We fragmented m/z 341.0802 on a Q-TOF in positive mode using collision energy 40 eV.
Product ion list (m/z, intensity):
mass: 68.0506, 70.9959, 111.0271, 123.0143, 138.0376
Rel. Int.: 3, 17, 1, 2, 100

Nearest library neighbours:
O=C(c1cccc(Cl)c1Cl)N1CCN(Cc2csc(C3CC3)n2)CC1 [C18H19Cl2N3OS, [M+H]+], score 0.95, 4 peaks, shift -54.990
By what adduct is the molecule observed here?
[M+H]+
So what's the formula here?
C13H11F3N6S
What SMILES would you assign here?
s1cc(CNc2cc(C(F)(F)F)nc3ncnn23)nc1C1CC1
